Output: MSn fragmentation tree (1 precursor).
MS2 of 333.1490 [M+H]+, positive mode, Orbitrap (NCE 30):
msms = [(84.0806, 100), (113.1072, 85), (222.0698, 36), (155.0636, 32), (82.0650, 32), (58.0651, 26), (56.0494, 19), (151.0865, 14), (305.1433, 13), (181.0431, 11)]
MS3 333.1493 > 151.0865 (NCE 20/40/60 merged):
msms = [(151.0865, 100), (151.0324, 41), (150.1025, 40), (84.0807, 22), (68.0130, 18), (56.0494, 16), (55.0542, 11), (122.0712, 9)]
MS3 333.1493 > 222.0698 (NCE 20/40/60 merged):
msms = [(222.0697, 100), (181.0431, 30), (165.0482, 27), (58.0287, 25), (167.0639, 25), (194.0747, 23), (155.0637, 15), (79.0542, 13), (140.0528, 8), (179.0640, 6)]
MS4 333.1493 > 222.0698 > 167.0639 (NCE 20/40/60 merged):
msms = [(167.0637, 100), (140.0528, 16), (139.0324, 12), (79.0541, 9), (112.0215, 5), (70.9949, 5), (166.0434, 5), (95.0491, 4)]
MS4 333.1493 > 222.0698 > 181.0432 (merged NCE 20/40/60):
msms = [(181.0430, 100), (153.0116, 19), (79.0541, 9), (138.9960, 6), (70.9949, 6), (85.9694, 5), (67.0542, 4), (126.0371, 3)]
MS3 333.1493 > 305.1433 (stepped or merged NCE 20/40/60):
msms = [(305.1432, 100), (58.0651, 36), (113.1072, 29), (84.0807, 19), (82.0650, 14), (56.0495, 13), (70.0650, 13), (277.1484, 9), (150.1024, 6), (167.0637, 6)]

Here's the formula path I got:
C15H21N6OS+ -(N2)-> C15H21N4OS+
FORMULA	C15H20N6OS
SMILES	O=C(Nc1nc2c(s1)CCCC2)c1cn(C2CCNCC2)nn1
